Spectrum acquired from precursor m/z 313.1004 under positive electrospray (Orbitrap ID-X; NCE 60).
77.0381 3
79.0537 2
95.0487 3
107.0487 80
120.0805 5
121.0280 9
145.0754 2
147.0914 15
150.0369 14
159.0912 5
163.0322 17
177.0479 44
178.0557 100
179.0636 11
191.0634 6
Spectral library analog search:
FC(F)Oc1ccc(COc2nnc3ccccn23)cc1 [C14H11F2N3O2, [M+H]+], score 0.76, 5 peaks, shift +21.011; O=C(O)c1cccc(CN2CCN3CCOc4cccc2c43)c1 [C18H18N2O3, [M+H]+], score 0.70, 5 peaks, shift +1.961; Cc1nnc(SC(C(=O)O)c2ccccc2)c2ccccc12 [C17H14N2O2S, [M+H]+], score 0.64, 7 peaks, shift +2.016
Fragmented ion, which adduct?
[M+H]+
Formula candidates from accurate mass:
C17H16N2O2S (-0.4 ppm), C6H16ClF3N6O3 (+2.2 ppm), C14H17FN2O3S (-4.1 ppm); 28 CHNOPSFCl formulas within 5 ppm
What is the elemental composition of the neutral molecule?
C17H16N2O2S
Characteristic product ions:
77.0381 = phenyl
Which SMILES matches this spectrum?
c1(SCC(=O)c2ccc(O)cc2)nc2cc(C)c(C)cc2[nH]1
